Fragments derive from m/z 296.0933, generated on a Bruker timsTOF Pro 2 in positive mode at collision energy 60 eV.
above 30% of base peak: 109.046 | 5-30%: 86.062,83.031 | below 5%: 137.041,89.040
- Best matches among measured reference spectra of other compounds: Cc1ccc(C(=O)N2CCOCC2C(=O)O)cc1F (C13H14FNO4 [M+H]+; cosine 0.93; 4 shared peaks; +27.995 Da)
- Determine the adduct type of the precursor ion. [M+H]+
- Elemental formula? C14H14FNO5
- SMILES: O=C(O)C1COCCN1C(=O)C1Cc2cc(F)ccc2O1
